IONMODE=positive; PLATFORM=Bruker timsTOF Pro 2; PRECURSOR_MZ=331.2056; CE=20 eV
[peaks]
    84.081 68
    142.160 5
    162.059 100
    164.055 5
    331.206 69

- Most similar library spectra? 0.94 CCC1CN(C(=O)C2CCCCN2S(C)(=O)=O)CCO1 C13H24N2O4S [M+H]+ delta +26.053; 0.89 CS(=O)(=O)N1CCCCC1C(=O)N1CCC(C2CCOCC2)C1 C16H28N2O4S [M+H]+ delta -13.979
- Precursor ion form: [M+H]+
- Formula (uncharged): C16H30N2O3S
- Write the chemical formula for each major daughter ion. 162.059 C6H12NO2S+, 142.160 C9H20N+, 84.081 C5H10N+
- Diagnostic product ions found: 84.081 = tetrahydropyridinium (piperidine type)
- What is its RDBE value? 3
- Please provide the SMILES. CS(=O)(=O)N1CCCCC1C(=O)NCC1CCCCCCC1
